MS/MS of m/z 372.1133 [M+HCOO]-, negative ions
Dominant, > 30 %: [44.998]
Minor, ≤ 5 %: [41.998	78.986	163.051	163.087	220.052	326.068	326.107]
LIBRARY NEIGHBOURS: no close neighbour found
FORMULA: C16H17N5OS
FRAGMENTS: 163.087 C9H11N2O-
RDBE: 11
GROUPS: amide; aniline nitrogen; benzene ring; thiophene
SMILES: CN(C)c1cccc(C(=O)NCc2cn(-c3ccsc3)nn2)c1
INSTRUMENT: Orbitrap ID-X, MSn scans merged into one pseudo-MS2
COLLISION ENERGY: NCE 15/20/40/60 merged
